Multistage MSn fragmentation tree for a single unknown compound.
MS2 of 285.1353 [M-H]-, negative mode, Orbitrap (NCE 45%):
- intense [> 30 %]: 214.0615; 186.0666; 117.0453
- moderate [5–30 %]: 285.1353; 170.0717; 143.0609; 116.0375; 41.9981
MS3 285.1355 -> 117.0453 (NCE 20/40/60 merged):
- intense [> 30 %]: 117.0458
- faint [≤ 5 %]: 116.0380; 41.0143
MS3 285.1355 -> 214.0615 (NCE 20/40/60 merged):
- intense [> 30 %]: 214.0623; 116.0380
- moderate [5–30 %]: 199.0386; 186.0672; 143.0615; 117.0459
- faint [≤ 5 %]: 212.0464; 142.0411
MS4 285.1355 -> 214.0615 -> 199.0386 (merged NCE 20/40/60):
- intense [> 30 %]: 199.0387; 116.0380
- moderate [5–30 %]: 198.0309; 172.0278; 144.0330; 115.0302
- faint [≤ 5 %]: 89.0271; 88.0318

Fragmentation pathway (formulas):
C15H17N4O2- -(C8H12N2O2)-> C7H5N2-
C15H17N4O2- -(C4H9N)-> C11H8N3O2- -(CH3)-> C10H5N3O2-
{"formula": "C15H18N4O2", "smiles": "CC(NC(=O)c1ccc2cn[nH]c2c1)C(=O)N1CCCC1", "name": "N-[1-oxo-1-(pyrrolidin-1-yl)propan-2-yl]-1H-indazole-6-carboxamide"}
